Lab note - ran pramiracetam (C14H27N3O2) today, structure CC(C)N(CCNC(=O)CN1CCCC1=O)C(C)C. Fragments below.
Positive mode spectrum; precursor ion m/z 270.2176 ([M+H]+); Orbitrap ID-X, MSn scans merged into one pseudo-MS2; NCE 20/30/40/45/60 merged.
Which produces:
m/z,int,annotation
69.0335,38,C4H5O+
70.0651,166,C4H8N+
98.0601,999,C5H8NO+
102.1279,41,C6H16N+
128.1435,44,C8H18N+
169.0976,453,C8H13N2O2+
228.1715,42,C11H22N3O2+
270.2183,514,C14H28N3O2+
